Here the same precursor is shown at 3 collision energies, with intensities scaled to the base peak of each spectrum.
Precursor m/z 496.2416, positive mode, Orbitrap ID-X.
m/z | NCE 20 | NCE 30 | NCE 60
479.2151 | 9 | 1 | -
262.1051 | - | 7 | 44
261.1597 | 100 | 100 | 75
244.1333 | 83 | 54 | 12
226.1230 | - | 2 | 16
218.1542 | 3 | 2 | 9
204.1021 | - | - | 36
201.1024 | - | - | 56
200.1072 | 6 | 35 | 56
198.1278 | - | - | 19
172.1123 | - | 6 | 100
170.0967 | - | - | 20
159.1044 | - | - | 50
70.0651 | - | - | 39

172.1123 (C12H14N+) becomes the base peak at high energy, while 261.1597 (C15H21N2O2+) holds that role at low energy.
{"adduct": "[M+H]+", "formula": "C25H32F3N3O4", "class": "Indolecarboxylic acids and derivatives", "name": "Silodosin", "smiles": "CC(Cc1cc2c(c(C(N)=O)c1)N(CCCO)CC2)NCCOc1ccccc1OCC(F)(F)F"}
